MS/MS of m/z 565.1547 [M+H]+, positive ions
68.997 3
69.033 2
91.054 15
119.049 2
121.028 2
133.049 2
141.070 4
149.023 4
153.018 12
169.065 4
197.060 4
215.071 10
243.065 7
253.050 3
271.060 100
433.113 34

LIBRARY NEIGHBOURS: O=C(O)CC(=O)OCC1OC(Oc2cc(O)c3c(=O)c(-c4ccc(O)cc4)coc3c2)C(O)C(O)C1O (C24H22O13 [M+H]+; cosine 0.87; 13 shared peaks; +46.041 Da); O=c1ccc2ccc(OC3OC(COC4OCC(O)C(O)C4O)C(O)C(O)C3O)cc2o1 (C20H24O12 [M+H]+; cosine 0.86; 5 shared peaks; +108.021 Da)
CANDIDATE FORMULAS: C23H26ClFN8O4S (+0.7 ppm), C26H28O14 (-0.9 ppm), C36H27ClF2S (-2.8 ppm); 389 CHNOPSFCl formulas within 5 ppm
FORMULA: C26H28O14
DIAGNOSTIC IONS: 153.018 = flavonoid A-ring RDA ion (1,3A+)
RDBE: 13
CLASS: Isoflavonoid O-glycosides
NAME: Ambocin
SMILES: c1cc(-c2coc3cc(OC4OC(COC5OCC(O)(CO)C5O)C(O)C(O)C4O)cc(O)c3c2=O)ccc1O
MAIN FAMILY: Fabaceae
INSTRUMENT: Orbitrap ID-X, MSn scans merged into one pseudo-MS2
COLLISION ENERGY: stepped or merged NCE 15/20/40/60
